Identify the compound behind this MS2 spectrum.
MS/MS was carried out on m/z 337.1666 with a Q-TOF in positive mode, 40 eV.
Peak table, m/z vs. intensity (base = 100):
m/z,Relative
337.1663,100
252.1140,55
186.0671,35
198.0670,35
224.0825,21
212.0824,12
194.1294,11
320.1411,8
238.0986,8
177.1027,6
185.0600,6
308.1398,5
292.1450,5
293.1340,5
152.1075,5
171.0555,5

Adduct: [M+H]+
Neutral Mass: 336.1586
Formula: C19H20N4O2
Groups: lactam, aniline nitrogen, benzene ring, piperidine, furan, pyrimidine
Smiles: C1(C2CNC(=O)C2)CCCCN1c1ncnc2c1oc1ccccc12
